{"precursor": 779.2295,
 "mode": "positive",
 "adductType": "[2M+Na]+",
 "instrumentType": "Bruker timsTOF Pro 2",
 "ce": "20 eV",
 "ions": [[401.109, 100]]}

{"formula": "C19H17F3N2O3"}
